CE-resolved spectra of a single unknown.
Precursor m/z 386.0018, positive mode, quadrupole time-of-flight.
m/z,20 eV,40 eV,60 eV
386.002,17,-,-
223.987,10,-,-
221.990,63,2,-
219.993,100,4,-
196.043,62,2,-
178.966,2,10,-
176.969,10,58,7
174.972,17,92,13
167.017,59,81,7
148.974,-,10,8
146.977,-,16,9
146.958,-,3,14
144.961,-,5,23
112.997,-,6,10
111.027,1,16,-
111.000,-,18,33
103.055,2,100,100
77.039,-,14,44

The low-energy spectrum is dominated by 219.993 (C8H8Cl2NO2+), the high-energy spectrum by 103.055 (C8H7+).
- Give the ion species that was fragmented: [M+H]+
- Anyone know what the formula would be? C16H13Cl2NO4S
- Please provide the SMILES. O=C(COc1ccc(Cl)cc1Cl)NC1CS(=O)(=O)c2ccccc21
